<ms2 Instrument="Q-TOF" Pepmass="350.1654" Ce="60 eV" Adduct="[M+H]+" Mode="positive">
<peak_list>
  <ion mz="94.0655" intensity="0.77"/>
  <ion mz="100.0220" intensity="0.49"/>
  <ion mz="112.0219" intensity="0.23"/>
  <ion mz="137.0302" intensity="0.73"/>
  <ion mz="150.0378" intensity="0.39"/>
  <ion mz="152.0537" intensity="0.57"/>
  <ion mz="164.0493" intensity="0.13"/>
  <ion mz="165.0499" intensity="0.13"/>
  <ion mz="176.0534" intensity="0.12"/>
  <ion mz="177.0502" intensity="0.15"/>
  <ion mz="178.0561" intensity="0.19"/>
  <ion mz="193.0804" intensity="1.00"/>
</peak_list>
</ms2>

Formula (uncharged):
C16H23N5O2S
Functional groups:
amide, tertiary amine, pyrrolidine, thiazole
Identified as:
N-{1-[1-(3-ethyl-1,2,4-oxadiazol-5-yl)ethyl]-3-(4-methyl-1,3-thiazol-2-yl)pyrrolidin-3-yl}acetamide
Structure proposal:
CCc1noc(C(C)N2CCC(NC(C)=O)(c3nc(C)cs3)C2)n1
